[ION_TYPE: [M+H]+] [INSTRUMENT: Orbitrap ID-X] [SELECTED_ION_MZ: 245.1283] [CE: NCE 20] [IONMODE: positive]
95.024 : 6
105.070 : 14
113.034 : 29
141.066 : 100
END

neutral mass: 244.1212
precursor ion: C14H17N2O2+
fragments: 141.066 C6H9N2O2+, 113.034 C4H5N2O2+, 105.070 C8H9+, 95.024 C4H3N2O+
formula: C14H16N2O2
smiles: CCOC(=O)c1cncn1C(C)c1ccccc1
name: Etomidate
